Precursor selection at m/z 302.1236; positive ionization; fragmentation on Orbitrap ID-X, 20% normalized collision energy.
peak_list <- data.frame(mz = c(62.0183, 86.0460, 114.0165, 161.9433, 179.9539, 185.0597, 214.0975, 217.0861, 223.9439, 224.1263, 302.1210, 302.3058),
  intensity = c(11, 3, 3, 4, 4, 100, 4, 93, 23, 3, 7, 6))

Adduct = [M+H]+
Formula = C14H15N5O3
Rdbe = 10
Smiles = COC(=O)C1=C(C)Nc2nnnn2C1c1cccc(OC)c1
